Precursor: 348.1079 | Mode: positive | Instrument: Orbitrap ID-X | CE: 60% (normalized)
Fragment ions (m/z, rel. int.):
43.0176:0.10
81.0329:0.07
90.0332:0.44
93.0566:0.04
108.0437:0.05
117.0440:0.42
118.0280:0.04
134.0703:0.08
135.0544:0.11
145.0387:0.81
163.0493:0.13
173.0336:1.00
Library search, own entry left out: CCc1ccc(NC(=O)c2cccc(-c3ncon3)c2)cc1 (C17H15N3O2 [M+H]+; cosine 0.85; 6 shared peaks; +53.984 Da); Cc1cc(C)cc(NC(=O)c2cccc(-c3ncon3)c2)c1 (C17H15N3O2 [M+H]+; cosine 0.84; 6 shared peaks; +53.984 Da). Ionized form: [M+H]+. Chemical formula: C18H13N5O3. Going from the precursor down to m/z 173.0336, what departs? C9H9N3O. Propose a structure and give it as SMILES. Cc1nc(-c2cccc(NC(=O)c3ccc(-c4ncon4)cc3)c2)no1.
